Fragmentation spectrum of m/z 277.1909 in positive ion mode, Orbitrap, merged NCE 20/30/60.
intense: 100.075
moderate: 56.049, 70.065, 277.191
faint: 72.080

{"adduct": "[M+H]+", "formula": "C16H24N2O2", "fragments": "100.075 C5H10NO+; 72.080 C4H10N+; 70.065 C4H8N+; 56.049 C3H6N+", "diagnostic_ions": "100.075 = methylene-morpholinium", "name": "Molindone", "smiles": "CCc1c(C)[nH]c2c1C(=O)C(CN1CCOCC1)CC2"}
